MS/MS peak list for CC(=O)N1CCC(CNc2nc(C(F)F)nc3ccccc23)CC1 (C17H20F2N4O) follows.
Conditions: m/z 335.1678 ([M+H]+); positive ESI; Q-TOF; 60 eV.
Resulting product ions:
ProductMz: 77.039,79.055,98.097,102.034,103.055,105.070,129.045,196.068
relative abundance: 6,10,100,6,6,18,45,10
ann: C6H5+,C6H7+,C6H12N+,-,-,-,C8H5N2+,C9H8F2N3+
CCS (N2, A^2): 176.6
